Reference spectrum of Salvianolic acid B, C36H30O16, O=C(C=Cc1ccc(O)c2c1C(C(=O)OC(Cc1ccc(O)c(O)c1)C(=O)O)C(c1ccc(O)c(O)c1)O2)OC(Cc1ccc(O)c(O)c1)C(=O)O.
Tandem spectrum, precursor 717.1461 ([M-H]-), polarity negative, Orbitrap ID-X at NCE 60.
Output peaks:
109.029 99 = C6H5O2-
185.023 93 = C11H5O3-
249.055 43 = C16H9O3-
277.050 55 = C17H9O4-
279.029 62 = C16H7O5-
293.044 60 = C17H9O5-
295.060 55 = C17H11O5-
321.039 100 = C18H9O6-
